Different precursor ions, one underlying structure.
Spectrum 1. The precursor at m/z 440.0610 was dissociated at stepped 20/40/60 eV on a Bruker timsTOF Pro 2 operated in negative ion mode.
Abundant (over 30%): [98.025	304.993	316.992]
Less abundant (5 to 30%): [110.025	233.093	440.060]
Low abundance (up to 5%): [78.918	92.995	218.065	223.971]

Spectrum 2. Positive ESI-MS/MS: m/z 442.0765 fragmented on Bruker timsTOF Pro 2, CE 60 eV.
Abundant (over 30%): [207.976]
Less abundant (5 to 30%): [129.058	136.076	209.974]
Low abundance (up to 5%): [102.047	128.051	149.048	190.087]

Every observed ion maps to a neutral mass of 441.0683 from 440.0610 as [M-H]-; 441.0692 from 442.0765 as [M+H]+.
formula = C21H20BrN3O3
fragments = from the [M+H]+ precursor, 207.976 C9H7BrN+; 136.076 C8H10NO+; 129.058 C9H7N+
smiles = COc1ccc(N2CC(C(=O)NCc3cc4cc(Br)ccc4[nH]3)CC2=O)cc1
